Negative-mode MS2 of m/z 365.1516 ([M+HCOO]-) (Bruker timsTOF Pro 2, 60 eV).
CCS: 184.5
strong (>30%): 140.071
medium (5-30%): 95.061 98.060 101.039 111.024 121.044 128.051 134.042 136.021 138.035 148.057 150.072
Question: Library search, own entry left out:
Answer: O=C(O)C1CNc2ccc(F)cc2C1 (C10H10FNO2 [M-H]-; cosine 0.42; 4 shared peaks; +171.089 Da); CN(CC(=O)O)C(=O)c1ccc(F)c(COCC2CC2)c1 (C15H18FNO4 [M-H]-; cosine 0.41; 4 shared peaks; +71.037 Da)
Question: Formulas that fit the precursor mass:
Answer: C17H21FN2O3 (-0.7 ppm), C8H23F2N6O3P (-1.0 ppm), C13H25F4O2P (+1.8 ppm), C10H24N8S2 (-9.8 ppm); 35 CHNOPSFCl formulas within 10 ppm
Question: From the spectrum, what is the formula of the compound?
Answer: C17H21FN2O3
Question: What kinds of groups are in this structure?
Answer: amide, alcohol, benzene ring, piperidine, aryl fluoride
Question: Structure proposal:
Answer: CC(=O)N1CCCC(O)(C(=O)N2CCc3cc(F)ccc3C2)C1
